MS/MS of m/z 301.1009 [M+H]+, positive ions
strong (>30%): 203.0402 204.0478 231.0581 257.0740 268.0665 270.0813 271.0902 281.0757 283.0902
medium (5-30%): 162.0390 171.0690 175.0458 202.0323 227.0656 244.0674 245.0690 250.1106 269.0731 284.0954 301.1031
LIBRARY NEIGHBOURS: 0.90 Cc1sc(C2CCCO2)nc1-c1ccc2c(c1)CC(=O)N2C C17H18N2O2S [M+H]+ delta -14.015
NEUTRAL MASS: 300.0932
CANDIDATE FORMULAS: C8H18ClFN6OS (+0.3 ppm), C16H16N2O2S (+1.2 ppm), C18H14F2O2 (-8.5 ppm); 49 CHNOPSFCl formulas within 10 ppm
FORMULA: C16H16N2O2S
FRAGMENTS: 283.0902 C16H15N2OS+, 271.0902 C15H15N2OS+, 270.0813 C15H14N2OS+, 268.0665 C15H12N2OS+, 257.0740 C14H13N2OS+, 231.0581 C12H11N2OS+, 204.0478 C11H10NOS+, 203.0402 C11H9NOS+
SMILES: s1cc(-c2ccc3c(c2)CCC(=O)N3)nc1C1CCCO1
NAME: 6-[2-(oxolan-2-yl)-1,3-thiazol-4-yl]-1,2,3,4-tetrahydroquinolin-2-one
INSTRUMENT: Bruker timsTOF Pro 2
COLLISION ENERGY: 40 eV
CCS: 173.6
